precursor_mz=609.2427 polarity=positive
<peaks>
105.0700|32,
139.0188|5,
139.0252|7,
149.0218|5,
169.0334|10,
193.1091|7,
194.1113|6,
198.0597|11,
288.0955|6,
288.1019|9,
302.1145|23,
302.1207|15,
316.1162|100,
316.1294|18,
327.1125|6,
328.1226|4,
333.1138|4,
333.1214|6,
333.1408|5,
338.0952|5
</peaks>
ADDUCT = [2M+Na]+
NEUTRAL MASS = 293.1263
FORMULA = C15H19NO5
FRAGMENTS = 316.1162 C15H19NNaO5+, 149.0218 C6H6NaO3+, 105.0700 C8H9+
SMILES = CC(CNC(=O)c1ccc2c(c1)OCCCO2)CC(=O)O
INSTRUMENT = Bruker timsTOF Pro 2
COLLISION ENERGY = 60 eV
CCS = 242.2
